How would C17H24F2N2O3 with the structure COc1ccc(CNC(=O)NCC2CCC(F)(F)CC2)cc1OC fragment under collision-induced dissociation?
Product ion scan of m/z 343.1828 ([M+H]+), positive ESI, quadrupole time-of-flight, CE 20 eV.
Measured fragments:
major [30-100%]: 151.0757 [C9H11O2+] | moderate [5-30%]: 185.1089 [C9H14FN2O+] 205.1150 [C9H15F2N2O+] | minor [0-5%]: 343.1835 [C17H25F2N2O3+]
